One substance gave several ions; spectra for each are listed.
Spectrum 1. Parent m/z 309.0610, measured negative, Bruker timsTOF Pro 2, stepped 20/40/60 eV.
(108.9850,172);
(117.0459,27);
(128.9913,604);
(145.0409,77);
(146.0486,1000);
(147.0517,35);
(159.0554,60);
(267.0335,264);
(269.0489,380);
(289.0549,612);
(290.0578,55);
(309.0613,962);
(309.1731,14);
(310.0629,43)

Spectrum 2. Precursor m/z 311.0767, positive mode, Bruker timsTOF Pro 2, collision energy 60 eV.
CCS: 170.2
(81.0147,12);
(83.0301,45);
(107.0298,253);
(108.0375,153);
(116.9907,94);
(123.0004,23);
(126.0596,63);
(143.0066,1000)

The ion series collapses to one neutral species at 310.0683 from 309.0610 as [M-H]-, 310.0694 from 311.0767 as [M+H]+.
What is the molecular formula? C15H13ClF2N2O
MS2 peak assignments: from the [M+H]+ precursor, 108.0375 C7H5F+
Proposed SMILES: CC(=O)Nc1cc(NCc2ccc(Cl)cc2F)ccc1F
